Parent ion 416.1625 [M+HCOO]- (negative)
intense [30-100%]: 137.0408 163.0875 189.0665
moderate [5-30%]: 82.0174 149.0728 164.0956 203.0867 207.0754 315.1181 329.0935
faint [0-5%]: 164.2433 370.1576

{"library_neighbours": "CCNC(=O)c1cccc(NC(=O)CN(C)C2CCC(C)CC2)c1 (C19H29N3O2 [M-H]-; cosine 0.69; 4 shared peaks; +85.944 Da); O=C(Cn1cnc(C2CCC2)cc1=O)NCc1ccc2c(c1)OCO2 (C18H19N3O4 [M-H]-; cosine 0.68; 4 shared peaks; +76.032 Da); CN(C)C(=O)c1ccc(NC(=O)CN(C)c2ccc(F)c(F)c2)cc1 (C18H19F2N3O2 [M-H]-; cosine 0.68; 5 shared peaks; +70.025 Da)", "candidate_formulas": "C20H22FN3O3 (-0.6 ppm), C14H30ClN3O4S (-0.7 ppm), C21H26NO3P (-2.0 ppm), C15H28F3N3S2 (-9.1 ppm); 70 CHNOPSFCl formulas within 10 ppm", "formula": "C20H22FN3O3", "neutral_losses": "CH2O2 (formic acid from the adduct) to 370.1576", "groups": "amide; benzene ring; morpholine; pyrimidine; aryl fluoride", "smiles": "O=C(Cn1cnc(C2CCC2)cc1=O)N1CCOC(c2ccc(F)cc2)C1", "instrument": "Bruker timsTOF Pro 2", "collision_energy": "40 eV", "ccs": "206.8"}
